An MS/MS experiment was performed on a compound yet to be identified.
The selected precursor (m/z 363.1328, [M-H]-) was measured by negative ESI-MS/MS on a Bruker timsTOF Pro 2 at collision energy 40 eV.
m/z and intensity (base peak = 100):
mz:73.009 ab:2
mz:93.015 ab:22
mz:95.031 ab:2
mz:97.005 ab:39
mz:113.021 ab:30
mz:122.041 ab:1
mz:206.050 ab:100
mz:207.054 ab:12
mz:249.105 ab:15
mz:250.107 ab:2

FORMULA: C19H19F3N2O2
SMILES: CC(C)C(NC(=O)c1c(F)cccc1F)C(=O)NCc1ccc(F)cc1
